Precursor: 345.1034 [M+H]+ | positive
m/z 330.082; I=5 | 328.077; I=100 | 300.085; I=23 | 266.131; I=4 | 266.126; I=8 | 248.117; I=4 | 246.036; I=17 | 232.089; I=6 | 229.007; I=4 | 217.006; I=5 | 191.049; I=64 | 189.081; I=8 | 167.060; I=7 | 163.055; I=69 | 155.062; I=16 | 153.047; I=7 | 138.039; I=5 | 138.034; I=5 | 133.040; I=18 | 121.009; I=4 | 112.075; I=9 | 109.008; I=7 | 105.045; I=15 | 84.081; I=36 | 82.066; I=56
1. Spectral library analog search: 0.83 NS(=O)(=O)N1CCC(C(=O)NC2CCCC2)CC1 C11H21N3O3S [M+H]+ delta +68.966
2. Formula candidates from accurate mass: C13H17FN4O4S (+1.9 ppm), C19H18FO3P (-4.8 ppm), C15H21ClF4S (-8.0 ppm); 94 CHNOPSFCl formulas within 10 ppm
3. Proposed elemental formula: C13H17FN4O4S
4. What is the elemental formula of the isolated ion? C13H18FN4O4S+
5. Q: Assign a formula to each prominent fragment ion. 328.077 C13H15FN3O4S+, 300.085 C12H15FN3O3S+, 232.089 C12H11FN3O+, 155.062 C7H8FN2O+, 133.040 C7H5N2O+, 112.075 C6H10NO+, 84.081 C5H10N+, 82.066 C5H8N+
6. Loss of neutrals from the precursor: H3N (ammonia) to 328.077; CH3NO (formamide (or NH3 + CO)) to 300.085
7. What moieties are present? amide, sulfonamide, benzene ring, piperidine, aryl fluoride
8. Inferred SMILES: O=C(N)c1cc(NC(=O)C2CCN(S(N)(=O)=O)CC2)ccc1F
9. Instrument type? Bruker timsTOF Pro 2
10. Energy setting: stepped 20/40/60 eV
11. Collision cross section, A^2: 175.0
